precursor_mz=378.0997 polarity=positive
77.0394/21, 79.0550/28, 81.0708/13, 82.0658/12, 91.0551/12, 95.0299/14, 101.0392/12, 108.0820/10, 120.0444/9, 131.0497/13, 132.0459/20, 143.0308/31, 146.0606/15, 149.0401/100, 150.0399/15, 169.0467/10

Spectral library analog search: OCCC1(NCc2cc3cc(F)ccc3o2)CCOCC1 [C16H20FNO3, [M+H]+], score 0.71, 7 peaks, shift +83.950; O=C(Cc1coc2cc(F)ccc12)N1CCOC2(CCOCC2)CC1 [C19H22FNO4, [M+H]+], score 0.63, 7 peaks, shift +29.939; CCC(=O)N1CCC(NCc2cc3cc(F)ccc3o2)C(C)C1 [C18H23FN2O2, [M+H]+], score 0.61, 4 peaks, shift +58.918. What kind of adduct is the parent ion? [M+H]+. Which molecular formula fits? C16H18F3NO4S. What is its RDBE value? 7. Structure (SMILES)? CC(Oc1ccccc1C(F)(F)F)C(=O)N1CC(C2CS(=O)(=O)C2)C1. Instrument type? Bruker timsTOF Pro 2. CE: 60 eV. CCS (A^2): 179.9.
